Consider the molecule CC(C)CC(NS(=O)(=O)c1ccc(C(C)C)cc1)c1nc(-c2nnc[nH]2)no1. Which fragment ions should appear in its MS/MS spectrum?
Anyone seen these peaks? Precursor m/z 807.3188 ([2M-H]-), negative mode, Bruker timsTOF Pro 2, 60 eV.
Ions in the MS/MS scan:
Tall at m/z 108.032 [C3H2N5-].
Medium at m/z 93.021, 177.102, 220.109, 266.122 [C14H20NO2S-], 339.195.
CCS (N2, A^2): 266.1
